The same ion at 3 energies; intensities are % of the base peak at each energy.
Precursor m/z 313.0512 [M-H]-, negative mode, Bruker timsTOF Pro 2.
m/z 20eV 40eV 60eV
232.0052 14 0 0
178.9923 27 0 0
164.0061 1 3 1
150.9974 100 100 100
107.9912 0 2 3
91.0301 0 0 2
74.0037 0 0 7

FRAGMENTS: 232.0052 C9H4N4O2S-; 150.9974 C6H3N2OS-
FORMULA: C13H10N6O2S
SMILES: O=c1c2ccsc2ncn1Cc1nc(Cn2cccn2)no1
